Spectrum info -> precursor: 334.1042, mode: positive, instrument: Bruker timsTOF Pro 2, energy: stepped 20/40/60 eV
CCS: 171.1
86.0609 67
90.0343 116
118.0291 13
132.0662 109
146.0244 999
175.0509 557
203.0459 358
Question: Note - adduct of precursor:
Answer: [M+H]+
Question: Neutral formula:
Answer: C15H15N3O6
Question: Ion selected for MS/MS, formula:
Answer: C15H16N3O6+
Question: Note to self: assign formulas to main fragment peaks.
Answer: 203.0459 C10H7N2O3+; 175.0509 C9H7N2O2+; 146.0244 C8H4NO2+; 132.0662 C5H10NO3+; 86.0609 C4H8NO+
Question: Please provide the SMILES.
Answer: O=C(O)C1COCCN1C(=O)Cn1c(=O)[nH]c2ccccc2c1=O
